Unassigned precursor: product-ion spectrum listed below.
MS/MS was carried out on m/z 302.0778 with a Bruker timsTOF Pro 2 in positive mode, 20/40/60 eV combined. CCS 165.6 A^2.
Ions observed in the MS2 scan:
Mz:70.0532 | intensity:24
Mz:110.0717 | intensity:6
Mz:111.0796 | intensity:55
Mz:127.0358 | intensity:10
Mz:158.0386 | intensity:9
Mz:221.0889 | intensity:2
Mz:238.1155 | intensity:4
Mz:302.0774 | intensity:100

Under [M+H]+, neutral M equals 302.0778 - 1.0073 = 301.0705 Da.
Against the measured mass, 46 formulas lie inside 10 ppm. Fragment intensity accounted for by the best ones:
C9H14F3N3O3S -0.9 ppm, 100%
C12H13F2N3O2S +2.9 ppm, 100%
C8H20N3O3PS2 +7.2 ppm, 100%
Same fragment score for C12H13F2N3O2S and C9H14F3N3O3S; reported formula C12H13F2N3O2S (error +2.9 ppm, RDBE 7).
Fragment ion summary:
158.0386 C5H8N3OS+, loss of C7H6F2O
127.0358 C7H5F2+, loss of C5H9N3O2S
110.0717 C5H8N3+, loss of C7H6F2O2S
Answer: C12H13F2N3O2S, Cc1n[nH]c(C)c1NS(=O)(=O)Cc1c(F)cccc1F
